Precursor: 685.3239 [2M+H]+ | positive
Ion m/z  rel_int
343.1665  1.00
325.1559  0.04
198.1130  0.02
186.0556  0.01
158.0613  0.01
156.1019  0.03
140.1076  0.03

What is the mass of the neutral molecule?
342.1580
Molecular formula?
C19H22N2O4
Precursor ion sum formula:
C38H45N4O8+
Fragmentation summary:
343.1665 C19H23N2O4+, 325.1559 C19H21N2O3+, 156.1019 C8H14NO2+
Report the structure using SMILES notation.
O=C(O)CC1CCCN(C(=O)Cn2ccc(=O)c3ccccc32)CC1
Instrument:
Bruker timsTOF Pro 2
Which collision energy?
60 eV
CCS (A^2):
252.7
